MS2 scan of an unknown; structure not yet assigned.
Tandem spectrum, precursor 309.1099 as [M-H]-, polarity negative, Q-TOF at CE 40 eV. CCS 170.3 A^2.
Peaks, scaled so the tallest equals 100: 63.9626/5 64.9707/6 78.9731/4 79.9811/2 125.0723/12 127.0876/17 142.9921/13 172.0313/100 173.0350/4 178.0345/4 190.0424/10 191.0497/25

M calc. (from [M-H]-): 309.1099 + 1.0073 = 310.1172 Da
Elemental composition C12H20F2N2O3S (+2.9 ppm, RDBE 3), picked from 43 formulas within 10 ppm.
Working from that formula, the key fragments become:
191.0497 C6H11N2O3S-, loss of C6H8F2
190.0424 C6H10N2O3S-, loss of C6H9F2
178.0345 C6H9FNO2S-, loss of C6H10FNO
172.0313 C6H8N2O2S-, loss of C6H11F2O
142.9921 C4H3N2O2S-, loss of C8H16F2O
127.0876 C6H11N2O-, loss of C6H8F2O2S
125.0723 C6H9N2O-, loss of C6H10F2O2S
64.9707 HO2S-, loss of C12H18F2N2O
63.9626 O2S-, loss of C12H19F2N2O
Suggested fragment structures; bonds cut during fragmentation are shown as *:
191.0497 *S(=O)(=O)NC1CC(=O)N(CC)C1
190.0424 *S(=O)(=O)NC1CC(=O)N(CC)C1
127.0876 *NC1CC(=O)N(CC)C1
125.0723 *NC1CC(=O)N(CC)C1
It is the C12H20F2N2O3S compound drawn as CCN1CC(NS(=O)(=O)CC2CCCC2(F)F)CC1=O.
